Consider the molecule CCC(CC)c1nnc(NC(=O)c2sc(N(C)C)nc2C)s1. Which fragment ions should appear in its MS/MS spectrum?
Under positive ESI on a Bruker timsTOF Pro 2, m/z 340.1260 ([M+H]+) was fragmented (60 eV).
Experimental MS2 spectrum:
88.0223/100%
100.0222/57% = C4H6NS+
128.0408/26% = C5H8N2S+
141.0487/18% = C6H9N2S+
143.0641/18% = C6H11N2S+
169.0436/17% = C7H9N2OS+
